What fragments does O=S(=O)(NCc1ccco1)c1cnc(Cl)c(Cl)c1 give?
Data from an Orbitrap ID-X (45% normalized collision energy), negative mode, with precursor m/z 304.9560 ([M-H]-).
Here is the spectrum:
strong (>30%): 145.956 [C5H2Cl2N-] 64.970 [HO2S-]
medium (5-30%): 209.918 [C5H2Cl2NO2S-] 160.967 63.962 [O2S-] 67.018 [C4H3O-]
weak (<5%): 161.951 304.955 [C10H7Cl2N2O3S-] 159.959 240.992
